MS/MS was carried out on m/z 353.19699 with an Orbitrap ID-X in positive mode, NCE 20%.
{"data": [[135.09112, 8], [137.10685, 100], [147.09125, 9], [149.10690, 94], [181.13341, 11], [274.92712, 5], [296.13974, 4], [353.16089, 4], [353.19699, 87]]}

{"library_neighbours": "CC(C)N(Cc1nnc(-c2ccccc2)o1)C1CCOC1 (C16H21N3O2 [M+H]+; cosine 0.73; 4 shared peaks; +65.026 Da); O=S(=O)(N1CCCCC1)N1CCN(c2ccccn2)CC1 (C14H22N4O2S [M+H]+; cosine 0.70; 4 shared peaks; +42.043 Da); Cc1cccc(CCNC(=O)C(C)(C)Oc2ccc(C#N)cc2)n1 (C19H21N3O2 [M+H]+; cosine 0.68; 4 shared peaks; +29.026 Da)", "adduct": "[M+H]+", "neutral_mass": "352.1899", "formula": "C20H24N4O2", "precursor_ion": "C20H25N4O2+", "fragments": "296.13974 C17H18N3O2+, 149.10690 C9H13N2+, 147.09125 C9H11N2+, 137.10685 C8H13N2+, 135.09112 C8H11N2+", "smiles": "Cn1nc2c(c1CNC(=O)c1cccc(C(=O)NC3CC3)c1)CCCC2"}
